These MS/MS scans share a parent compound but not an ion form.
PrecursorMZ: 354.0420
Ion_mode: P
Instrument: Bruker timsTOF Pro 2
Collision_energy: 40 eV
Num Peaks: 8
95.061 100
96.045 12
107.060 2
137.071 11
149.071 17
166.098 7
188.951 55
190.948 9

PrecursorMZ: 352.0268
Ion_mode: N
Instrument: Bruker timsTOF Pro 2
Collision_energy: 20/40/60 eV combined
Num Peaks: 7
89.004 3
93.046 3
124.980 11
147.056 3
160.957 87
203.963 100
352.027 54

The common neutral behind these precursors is 353.0347 from 354.0420 as [M+H]+, 353.0341 from 352.0268 as [M-H]-.
{"formula": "C15H13Cl2N3O3", "fragments": "from the [M+H]+ precursor, 188.951 C7H3Cl2O2+, 166.098 C8H12N3O+, 149.071 C8H9N2O+, 137.071 C7H9N2O+, 95.061 C5H7N2+", "smiles": "O=C(CCNC(=O)c1c(O)cc(Cl)cc1Cl)Nc1ccncc1"}
